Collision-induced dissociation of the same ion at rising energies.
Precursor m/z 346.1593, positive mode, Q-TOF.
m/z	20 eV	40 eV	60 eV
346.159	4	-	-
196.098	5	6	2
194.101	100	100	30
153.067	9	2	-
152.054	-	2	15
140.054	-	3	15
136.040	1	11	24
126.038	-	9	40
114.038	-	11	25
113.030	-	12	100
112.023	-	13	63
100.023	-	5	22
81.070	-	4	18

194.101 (C11H16NS+) dominates at low energy and 113.030 (C5H7NS+) at high energy.
Fragmented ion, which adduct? [M+H]+. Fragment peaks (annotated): 194.101 C11H16NS+; 152.054 C8H10NS+; 140.054 C7H10NS+; 136.040 C7H6NO2+; 126.038 C6H8NS+; 113.030 C5H7NS+; 112.023 C5H6NS+; 100.023 C4H6NS+. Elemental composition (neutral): C18H23N3O2S. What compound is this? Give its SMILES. Cc1csc(C2(NC(=O)c3c[nH]c(C)cc3=O)CCCCCC2)n1.
